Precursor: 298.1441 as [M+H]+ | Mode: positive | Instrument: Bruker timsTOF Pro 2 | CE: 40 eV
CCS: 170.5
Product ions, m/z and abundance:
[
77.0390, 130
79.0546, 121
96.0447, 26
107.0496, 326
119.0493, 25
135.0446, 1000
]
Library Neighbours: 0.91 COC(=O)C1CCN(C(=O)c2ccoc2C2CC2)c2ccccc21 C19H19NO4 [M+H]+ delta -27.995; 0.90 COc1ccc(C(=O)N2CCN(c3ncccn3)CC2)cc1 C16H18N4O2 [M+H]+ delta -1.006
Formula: C18H19NO3
Fragments: 135.0446 C8H7O2+, 107.0496 C7H7O+, 77.0390 C6H5+
Smiles: C1CC(Oc2ccccc2)CN1C(=O)c1ccc(C)c(O)c1
